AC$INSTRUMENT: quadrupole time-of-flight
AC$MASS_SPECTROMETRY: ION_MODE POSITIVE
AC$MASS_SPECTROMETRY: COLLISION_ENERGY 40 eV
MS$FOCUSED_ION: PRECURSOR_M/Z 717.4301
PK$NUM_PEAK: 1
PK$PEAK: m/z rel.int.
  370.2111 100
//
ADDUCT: [2M+Na]+
FORMULA: C19H29N3O3
FRAGMENTS: 370.2111 C19H29N3NaO3+
